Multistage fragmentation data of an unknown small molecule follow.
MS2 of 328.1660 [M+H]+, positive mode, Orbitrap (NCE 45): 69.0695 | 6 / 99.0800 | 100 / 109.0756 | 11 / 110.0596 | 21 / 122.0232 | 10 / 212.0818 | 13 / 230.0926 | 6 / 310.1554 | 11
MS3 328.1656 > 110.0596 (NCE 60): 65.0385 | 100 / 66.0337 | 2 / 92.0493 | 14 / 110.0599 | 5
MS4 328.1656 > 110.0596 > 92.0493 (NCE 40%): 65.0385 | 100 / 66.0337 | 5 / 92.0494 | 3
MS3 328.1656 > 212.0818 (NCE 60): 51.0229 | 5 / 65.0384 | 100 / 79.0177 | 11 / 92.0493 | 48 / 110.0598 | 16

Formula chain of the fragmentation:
C18H22N3O3+ -(C12H14N2O2)-> C6H8NO+ -(H2O)-> C6H6N+
C18H22N3O3+ -(C6H12O2)-> C12H10N3O+
Q: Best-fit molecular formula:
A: C18H21N3O3
Q: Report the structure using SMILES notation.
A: Cc1cccc(NC(=O)c2ccc(OCC3CCOCC3)nc2)n1
